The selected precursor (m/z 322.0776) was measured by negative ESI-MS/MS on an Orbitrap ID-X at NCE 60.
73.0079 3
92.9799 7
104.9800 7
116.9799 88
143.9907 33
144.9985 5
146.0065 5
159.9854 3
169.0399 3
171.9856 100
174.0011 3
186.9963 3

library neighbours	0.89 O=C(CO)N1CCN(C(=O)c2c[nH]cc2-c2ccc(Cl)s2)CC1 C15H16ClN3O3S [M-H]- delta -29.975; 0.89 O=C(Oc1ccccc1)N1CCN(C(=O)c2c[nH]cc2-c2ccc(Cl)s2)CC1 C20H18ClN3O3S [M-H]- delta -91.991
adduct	[M-H]-
candidate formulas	C12H16ClF2N3O3 (+0.2 ppm), C11H17NO10 (-1.1 ppm), C21H10FN3 (-3.1 ppm), C15H18ClN3OS (-3.2 ppm), C9H17ClF3N3O4 (-3.4 ppm); 32 CHNOPSFCl formulas within 5 ppm
formula	C15H18ClN3OS
precursor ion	C15H17ClN3OS-
fragments	171.9856 C9H2NOS-, 146.0065 C8H4NS-, 143.9907 C8H2NS-
smiles	CNC1CCCN(C(=O)c2c[nH]cc2-c2ccc(Cl)s2)C1
